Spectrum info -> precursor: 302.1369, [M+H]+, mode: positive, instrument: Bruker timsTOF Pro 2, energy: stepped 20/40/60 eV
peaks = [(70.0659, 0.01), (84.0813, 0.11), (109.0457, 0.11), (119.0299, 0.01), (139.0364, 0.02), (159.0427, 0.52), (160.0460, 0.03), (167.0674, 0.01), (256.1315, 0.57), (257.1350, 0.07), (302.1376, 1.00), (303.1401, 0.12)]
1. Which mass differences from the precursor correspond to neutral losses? CH2O2 (formic acid (or H2O + CO)) to 256.1315
2. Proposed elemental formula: C15H18F3NO2
3. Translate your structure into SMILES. O=C(O)C1CCCN1CCCc1ccc(C(F)(F)F)cc1
